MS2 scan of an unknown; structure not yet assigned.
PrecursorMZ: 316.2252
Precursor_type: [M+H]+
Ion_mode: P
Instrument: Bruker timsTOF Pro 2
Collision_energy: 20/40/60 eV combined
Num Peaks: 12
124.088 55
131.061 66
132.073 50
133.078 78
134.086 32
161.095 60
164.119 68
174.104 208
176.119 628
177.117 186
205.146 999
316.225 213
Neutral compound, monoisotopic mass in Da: 315.2171
Proposed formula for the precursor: C16H26N7+
Assign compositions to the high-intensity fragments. 205.146 C11H17N4+; 177.117 C9H13N4+; 176.119 C10H14N3+; 174.104 C10H12N3+; 164.119 C9H14N3+; 161.095 C9H11N3+; 133.078 C8H9N2+; 131.061 C8H7N2+
What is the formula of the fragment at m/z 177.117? C9H13N4+
Anyone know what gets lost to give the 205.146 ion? C5H9N3
Which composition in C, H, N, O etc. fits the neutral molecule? C16H25N7
IHD? 8
Moieties: tertiary amine, aniline nitrogen, pyrrolidine
Molecular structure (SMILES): CCn1c(C)nnc1CN1CCCC1c1ccc(N(C)C)nn1
